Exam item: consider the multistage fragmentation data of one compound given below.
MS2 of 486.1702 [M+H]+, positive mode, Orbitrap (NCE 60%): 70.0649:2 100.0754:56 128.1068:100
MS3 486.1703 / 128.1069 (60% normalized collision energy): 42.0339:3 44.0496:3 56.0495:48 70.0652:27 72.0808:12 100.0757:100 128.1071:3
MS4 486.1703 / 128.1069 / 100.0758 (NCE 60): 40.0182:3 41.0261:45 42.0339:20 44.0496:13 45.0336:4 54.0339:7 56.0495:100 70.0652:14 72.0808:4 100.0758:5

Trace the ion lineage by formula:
C24H26ClFN5O3+, minus C17H12ClFN4O2 gives C7H14NO+, minus C2H4 gives C5H10NO+
Candidate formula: C24H25ClFN5O3. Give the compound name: Canertinib. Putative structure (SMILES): C=CC(=O)Nc1cc2c(Nc3ccc(F)c(Cl)c3)ncnc2cc1OCCCN1CCOCC1.
